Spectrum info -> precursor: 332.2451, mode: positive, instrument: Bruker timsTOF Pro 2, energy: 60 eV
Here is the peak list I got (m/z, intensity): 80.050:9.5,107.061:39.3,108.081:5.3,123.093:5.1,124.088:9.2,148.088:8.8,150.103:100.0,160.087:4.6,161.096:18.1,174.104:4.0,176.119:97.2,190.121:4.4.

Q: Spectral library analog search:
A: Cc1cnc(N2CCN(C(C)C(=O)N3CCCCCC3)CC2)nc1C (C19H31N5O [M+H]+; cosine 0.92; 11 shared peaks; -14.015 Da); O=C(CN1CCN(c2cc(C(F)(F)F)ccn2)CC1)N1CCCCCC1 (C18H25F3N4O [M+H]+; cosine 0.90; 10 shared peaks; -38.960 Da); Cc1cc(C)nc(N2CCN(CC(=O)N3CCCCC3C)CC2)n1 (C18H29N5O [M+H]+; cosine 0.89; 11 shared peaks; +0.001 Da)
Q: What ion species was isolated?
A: [M+H]+
Q: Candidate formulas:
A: C18H29N5O (+1.9 ppm), C17H34ClN3O (-3.7 ppm), C17H33NO5 (+5.9 ppm); 9 CHNOPSFCl formulas within 10 ppm
Q: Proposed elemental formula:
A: C18H29N5O
Q: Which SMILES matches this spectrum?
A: Cc1cnc(N2CCN(C(C)C(=O)NC3CCCC3)CC2)nc1C
